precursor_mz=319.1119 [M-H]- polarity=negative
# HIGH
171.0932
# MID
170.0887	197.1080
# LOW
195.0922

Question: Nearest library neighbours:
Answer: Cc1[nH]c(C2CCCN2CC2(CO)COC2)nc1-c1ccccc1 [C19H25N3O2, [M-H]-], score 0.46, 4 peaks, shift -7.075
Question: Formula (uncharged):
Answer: C16H20N2O3S
Question: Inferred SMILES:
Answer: CCS(=O)CCNc1c(C(=O)O)cnc2c(C)c(C)ccc12
Question: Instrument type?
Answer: Bruker timsTOF Pro 2
Question: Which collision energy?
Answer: 40 eV
Question: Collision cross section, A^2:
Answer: 189.5
